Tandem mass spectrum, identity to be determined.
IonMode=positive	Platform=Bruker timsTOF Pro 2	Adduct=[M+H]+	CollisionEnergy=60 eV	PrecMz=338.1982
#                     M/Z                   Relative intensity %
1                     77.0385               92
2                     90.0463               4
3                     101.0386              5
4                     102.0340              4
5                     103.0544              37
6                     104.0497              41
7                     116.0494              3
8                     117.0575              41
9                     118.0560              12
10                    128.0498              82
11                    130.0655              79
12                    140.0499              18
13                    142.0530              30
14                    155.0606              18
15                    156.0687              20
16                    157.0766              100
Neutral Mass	337.1903
Precursor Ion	C19H24N5O+
Fragments	157.0766 C10H9N2+; 156.0687 C10H8N2+; 142.0530 C9H6N2+; 128.0498 C9H6N+; 77.0385 C6H5+
Diagnostic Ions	77.0385 = phenyl
Formula	C19H23N5O
Rdbe	11
Groups	aniline nitrogen; benzene ring; pyrazole
Smiles	c1ccc(-n2cc(Cn3nccc3NCC3CCOCC3)cn2)cc1
Name	N-[(oxan-4-yl)methyl]-1-[(1-phenyl-1H-pyrazol-4-yl)methyl]-1H-pyrazol-5-amine
